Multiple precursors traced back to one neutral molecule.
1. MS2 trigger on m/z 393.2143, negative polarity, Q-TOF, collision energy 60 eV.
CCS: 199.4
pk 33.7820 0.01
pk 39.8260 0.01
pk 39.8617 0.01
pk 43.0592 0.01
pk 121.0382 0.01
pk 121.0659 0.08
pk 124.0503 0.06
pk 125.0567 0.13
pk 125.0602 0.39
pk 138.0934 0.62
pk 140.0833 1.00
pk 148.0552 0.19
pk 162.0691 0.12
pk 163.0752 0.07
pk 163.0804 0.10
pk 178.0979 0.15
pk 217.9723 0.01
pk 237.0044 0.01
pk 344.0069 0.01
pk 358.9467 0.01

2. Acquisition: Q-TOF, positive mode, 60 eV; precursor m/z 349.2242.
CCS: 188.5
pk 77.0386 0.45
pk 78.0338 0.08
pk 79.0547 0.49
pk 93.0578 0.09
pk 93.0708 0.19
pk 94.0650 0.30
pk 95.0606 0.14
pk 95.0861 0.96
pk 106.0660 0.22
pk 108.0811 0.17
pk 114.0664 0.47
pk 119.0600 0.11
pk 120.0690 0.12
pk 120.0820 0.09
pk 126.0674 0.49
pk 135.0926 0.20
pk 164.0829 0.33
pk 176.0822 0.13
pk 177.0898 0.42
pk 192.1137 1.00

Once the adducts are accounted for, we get 348.2161 from 393.2143 as [M+HCOO]-, 348.2169 from 349.2242 as [M+H]+.
Question: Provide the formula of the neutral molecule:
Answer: C18H28N4O3
Question: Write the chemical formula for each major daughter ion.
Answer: from the [M+H]+ precursor, 192.1137 C10H14N3O+; 126.0674 C5H8N3O+; 114.0664 C4H8N3O+; 95.0861 C7H11+; 79.0547 C6H7+
Question: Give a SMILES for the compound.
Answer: Cn1nc(C2CC(O)C(CNC(=O)CC3=CCCCC3)C2)n(C)c1=O
